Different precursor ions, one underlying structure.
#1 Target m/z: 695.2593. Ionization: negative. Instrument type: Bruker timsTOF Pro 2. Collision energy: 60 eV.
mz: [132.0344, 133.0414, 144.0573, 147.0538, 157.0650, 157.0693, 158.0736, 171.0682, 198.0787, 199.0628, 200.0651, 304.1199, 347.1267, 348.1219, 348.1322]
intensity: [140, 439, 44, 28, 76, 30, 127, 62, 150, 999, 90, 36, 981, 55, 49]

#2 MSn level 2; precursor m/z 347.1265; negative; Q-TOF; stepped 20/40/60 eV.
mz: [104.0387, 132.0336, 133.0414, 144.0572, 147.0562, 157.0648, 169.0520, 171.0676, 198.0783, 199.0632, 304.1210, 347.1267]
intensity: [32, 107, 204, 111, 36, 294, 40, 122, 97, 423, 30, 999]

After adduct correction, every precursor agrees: 348.1333 from 695.2593 as [2M-H]-; 348.1338 from 347.1265 as [M-H]-.
Proposed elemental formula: C18H16N6O2
Write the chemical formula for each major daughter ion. from the [2M-H]- precursor, 347.1267 C18H15N6O2-; 171.0682 C9H7N4-; 158.0736 C9H8N3-; 144.0573 C8H6N3-; 133.0414 C7H5N2O-
Which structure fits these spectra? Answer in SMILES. n1c(-c2cccc(OC)c2)noc1NCc1cccc(-c2nnc[nH]2)c1
